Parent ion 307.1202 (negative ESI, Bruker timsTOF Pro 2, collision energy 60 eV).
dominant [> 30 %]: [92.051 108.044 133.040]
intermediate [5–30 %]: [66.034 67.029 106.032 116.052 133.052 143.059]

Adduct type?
[M-H]-
Formula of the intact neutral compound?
C17H16N4O2
Propose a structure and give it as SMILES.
Cc1ccc(C(=O)NCc2ccccc2-n2ccnc2)c(=O)[nH]1
